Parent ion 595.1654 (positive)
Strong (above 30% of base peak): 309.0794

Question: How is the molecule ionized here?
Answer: [2M+Na]+
Question: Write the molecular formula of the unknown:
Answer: C14H14N4OS
Question: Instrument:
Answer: Bruker timsTOF Pro 2
Question: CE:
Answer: 20/40/60 eV combined
Question: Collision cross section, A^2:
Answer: 221.3
